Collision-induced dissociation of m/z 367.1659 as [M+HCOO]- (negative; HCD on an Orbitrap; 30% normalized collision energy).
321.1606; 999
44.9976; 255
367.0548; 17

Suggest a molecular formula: C20H22N2O2
Note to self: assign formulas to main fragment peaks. 321.1606 C20H21N2O2-
Neutral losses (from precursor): CH2O2 (formic acid from the adduct) to 321.1606
Functional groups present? amide, lactam, benzene ring
Structural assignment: c1cc(NC(=O)c2cc(C)cc(C)c2)cc(N2CCCCC2=O)c1
Compound: 3,5-dimethyl-N-[3-(2-oxopiperidin-1-yl)phenyl]benzamide
